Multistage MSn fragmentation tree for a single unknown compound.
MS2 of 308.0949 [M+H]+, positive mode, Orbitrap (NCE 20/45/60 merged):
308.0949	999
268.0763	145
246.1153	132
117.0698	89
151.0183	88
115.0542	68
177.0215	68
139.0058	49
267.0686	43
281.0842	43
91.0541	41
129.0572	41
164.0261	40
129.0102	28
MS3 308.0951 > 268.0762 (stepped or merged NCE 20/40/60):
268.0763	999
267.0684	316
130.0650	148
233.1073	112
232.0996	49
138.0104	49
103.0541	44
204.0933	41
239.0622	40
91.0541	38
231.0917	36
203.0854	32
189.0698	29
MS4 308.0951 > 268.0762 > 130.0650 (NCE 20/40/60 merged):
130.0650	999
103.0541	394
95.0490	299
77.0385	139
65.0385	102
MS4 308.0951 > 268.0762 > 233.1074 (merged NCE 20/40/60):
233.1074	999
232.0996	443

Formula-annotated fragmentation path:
C18H15ClN3+ -(C2H2N)-> C16H13ClN2+ -(Cl)-> C16H13N2+
formula	C18H14ClN3
name	[1-(4-chlorophenyl)-3-(4-methylphenyl)-1H-pyrazol-5-yl]acetonitrile
smiles	Cc1ccc(-c2cc(CC#N)n(-c3ccc(Cl)cc3)n2)cc1
